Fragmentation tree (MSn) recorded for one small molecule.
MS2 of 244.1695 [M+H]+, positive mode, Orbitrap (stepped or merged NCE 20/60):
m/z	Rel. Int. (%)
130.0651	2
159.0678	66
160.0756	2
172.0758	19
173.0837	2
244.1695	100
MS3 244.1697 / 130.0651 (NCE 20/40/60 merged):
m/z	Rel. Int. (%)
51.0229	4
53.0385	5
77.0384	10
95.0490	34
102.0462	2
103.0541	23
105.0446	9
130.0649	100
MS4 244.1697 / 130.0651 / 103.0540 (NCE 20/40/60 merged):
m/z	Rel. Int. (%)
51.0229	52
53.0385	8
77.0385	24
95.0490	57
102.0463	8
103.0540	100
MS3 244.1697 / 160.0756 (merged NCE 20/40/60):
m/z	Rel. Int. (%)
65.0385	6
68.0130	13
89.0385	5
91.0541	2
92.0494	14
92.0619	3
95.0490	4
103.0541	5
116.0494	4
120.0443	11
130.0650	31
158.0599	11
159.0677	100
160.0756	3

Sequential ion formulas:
C16H22NO+, minus C7H14O gives C9H8N+, minus CHN gives C8H7+
C16H22NO+, minus C6H12 gives C10H10NO+
Question: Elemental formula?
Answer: C16H21NO
Question: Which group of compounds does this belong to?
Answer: Organoheterocyclic compounds > Quinolines and derivatives
Question: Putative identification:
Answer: 2-heptylquinolin-4(1H)-one
Question: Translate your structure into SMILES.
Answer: CCCCCCCc1cc(=O)c2ccccc2[nH]1
Question: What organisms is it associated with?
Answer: Ruta graveolens, Pseudomonas aeruginosa
